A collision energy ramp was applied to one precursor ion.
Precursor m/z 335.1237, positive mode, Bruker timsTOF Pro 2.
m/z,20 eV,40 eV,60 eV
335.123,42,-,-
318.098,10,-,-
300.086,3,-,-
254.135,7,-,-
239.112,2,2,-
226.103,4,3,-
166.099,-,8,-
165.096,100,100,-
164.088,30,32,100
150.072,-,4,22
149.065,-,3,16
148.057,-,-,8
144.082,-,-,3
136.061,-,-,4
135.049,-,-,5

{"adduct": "[M+H]+", "fragments": "164.088 C10H11FN+; 150.072 C9H9FN+", "formula": "C17H19FN2O2S", "smiles": "N1(Cc2ccccc2S(N)(=O)=O)CCCc2cc(F)cc(C)c21"}
